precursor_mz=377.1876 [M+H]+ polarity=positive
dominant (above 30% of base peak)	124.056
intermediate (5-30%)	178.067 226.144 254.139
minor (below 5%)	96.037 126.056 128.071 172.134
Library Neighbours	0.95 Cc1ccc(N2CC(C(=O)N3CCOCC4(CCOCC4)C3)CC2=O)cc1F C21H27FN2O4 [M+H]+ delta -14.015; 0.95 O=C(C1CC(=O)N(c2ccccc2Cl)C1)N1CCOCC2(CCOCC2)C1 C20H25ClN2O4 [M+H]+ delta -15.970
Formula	C20H25FN2O4
Precursor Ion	C20H26FN2O4+
Fragments	254.139 C13H20NO4+; 178.067 C10H9FNO+; 124.056 C7H7FN+
Smiles	O=C(C1CC(=O)N(c2ccc(F)cc2)C1)N1CCOCC2(CCOCC2)C1
Instrument	Bruker timsTOF Pro 2
Collision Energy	40 eV
Ccs	190.6
